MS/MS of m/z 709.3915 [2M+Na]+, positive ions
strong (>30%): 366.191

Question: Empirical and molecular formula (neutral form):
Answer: C18H25N5O2
Question: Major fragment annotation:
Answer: 366.191 C18H25N5NaO2+
Question: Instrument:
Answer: Bruker timsTOF Pro 2
Question: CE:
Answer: 60 eV
Question: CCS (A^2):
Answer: 259.7
